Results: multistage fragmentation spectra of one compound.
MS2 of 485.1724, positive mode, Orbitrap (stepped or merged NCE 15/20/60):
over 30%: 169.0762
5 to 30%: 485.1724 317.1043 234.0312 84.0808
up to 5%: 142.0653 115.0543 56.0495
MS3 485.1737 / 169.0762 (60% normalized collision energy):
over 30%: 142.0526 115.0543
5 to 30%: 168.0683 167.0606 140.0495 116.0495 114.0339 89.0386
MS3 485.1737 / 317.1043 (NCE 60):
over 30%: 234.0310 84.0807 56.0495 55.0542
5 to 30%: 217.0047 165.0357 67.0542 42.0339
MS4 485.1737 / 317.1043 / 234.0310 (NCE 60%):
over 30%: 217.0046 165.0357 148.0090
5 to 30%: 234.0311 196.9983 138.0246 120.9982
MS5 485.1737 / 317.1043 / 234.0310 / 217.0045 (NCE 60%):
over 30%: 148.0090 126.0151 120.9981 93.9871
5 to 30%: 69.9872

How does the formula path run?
C24H24F3N6S+, minus C13H15F3N4S gives C11H9N2+
C24H24F3N6S+, minus C11H8N2 gives C13H16F3N4S+, minus C5H9N gives C8H7F3N3S+, minus H3N gives C8H4F3N2S+
1. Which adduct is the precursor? [M+H]+
2. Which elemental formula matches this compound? C24H23F3N6S
3. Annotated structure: Cc1c(CN2CCC(Nc3ncnc4sc(CC(F)(F)F)cc34)CC2)ccc2[nH]c(C#N)cc12
